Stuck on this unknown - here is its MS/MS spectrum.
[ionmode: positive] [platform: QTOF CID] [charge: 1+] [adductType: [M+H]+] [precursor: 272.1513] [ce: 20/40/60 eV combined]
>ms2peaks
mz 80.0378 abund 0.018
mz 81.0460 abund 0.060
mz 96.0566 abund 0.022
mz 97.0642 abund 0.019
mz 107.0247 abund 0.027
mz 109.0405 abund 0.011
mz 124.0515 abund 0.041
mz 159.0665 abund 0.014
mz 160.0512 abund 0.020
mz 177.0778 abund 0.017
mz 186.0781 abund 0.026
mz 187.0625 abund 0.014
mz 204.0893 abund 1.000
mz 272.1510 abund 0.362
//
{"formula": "C14H17N5O", "smiles": "Cc1c(NC(=O)c2ccnnc2)cnn1C1CCCC1"}
